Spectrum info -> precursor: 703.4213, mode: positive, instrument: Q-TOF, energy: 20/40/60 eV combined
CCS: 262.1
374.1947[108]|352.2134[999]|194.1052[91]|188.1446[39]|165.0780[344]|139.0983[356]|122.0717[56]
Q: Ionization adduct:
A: [2M+H]+
Q: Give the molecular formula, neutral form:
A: C20H25N5O
Q: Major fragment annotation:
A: 352.2134 C20H26N5O+; 194.1052 C8H12N5O+; 165.0780 C7H9N4O+; 139.0983 C6H11N4+; 122.0717 C6H8N3+
Q: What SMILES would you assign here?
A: O=C(NCc1nnc2n1CCC2)N1CC2CCCCC21c1ccccc1
